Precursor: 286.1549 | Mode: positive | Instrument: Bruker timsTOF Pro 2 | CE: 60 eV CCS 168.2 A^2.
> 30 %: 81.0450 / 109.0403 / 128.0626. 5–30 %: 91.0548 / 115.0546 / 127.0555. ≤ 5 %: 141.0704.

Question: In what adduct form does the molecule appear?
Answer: [M+H]+
Question: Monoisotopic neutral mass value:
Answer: 285.1477
Question: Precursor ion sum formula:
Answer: C16H20N3O2+
Question: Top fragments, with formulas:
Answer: 128.0626 C10H8+; 109.0403 C5H5N2O+; 81.0450 C4H5N2+
Question: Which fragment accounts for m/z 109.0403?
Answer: C5H5N2O+
Question: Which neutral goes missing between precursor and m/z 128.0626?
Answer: C6H12N3O2
Question: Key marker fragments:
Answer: 91.0548 = benzyl/tropylium
Question: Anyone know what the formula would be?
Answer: C16H19N3O2
Question: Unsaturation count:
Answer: 9
Question: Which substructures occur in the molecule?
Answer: amide, benzene ring, pyrazole
Question: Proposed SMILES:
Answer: O=C(Cc1ccn[nH]1)NCC1CCOC1c1ccccc1
Question: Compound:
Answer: N-{[(2R,3S)-2-phenyloxolan-3-yl]methyl}-2-(1H-pyrazol-5-yl)acetamide
